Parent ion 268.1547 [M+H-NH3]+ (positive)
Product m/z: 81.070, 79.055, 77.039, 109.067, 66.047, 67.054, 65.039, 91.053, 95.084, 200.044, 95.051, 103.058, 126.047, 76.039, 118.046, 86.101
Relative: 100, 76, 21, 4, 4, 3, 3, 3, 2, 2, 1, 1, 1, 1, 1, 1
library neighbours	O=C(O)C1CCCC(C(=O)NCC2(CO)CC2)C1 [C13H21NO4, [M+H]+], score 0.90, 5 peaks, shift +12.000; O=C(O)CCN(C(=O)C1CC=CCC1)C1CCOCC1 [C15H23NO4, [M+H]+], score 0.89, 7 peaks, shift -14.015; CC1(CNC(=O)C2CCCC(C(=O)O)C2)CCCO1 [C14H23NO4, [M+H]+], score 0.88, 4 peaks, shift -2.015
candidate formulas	C14H24N2O4 (+1.3 ppm), C11H25FN2O5 (-2.7 ppm), C15H20N6 (-3.4 ppm), C12H21FN6O (-7.4 ppm), C14H27ClF2O (+7.5 ppm); 14 CHNOPSFCl formulas within 10 ppm
formula	C14H24N2O4
precursor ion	C14H22NO4+
rdbe	4
groups	carboxylic acid; amide
smiles	CC(C)CN(CC(N)=O)C(=O)C1CCCC(C(=O)O)C1
instrument	Bruker timsTOF Pro 2
collision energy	60 eV
ccs	158.8
